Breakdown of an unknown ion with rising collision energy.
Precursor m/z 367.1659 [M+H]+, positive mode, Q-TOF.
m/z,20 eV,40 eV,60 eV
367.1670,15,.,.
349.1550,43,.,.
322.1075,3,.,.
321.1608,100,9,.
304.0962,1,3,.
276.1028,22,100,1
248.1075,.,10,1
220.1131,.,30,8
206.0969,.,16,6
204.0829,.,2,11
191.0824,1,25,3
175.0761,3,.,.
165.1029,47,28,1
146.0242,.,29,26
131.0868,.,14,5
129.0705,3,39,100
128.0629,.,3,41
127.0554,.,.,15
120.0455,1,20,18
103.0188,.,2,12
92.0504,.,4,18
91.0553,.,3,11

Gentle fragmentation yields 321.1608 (C20H21N2O2+) as the main ion, while stronger fragmentation makes 129.0705 (C10H9+) the main ion.
1. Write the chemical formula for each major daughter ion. 349.1550 C21H21N2O3+, 321.1608 C20H21N2O2+, 276.1028 C18H14NO2+, 220.1131 C16H14N+, 191.0824 C10H11N2O2+, 165.1029 C9H13N2O+, 146.0242 C8H4NO2+, 131.0868 C10H11+
2. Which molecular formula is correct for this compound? C21H22N2O4
3. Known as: 2-({[3-(dimethylcarbamoyl)phenyl]carbamoyl}methyl)-2,3-dihydro-1H-indene-2-carboxylic acid
4. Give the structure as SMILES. CN(C)C(=O)c1cccc(NC(=O)CC2(C(=O)O)Cc3ccccc3C2)c1
